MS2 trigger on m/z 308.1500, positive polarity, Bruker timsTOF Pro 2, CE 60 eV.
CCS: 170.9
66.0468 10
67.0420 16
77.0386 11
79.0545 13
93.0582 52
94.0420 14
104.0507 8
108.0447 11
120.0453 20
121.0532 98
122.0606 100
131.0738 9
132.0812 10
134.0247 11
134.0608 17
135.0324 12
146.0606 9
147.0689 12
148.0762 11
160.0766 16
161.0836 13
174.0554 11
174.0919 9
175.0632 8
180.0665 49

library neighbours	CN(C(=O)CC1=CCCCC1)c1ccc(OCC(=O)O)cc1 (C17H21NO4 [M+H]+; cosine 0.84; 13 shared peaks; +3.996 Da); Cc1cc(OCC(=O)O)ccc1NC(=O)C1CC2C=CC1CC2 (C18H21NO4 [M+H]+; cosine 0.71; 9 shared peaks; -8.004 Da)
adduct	[M+H]+
candidate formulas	C12H17F4N5 (+2.3 ppm), C16H21NO5 (+2.4 ppm), C9H19ClFN9 (-2.8 ppm), C16H22ClN3O (-7.9 ppm); 23 CHNOPSFCl formulas within 10 ppm
formula	C16H21NO5
fragments	122.0606 C7H8NO+, 121.0532 C7H7NO+, 93.0582 C6H7N+
smiles	CC1OCCCC1C(=O)N(C)c1ccc(OCC(=O)O)cc1
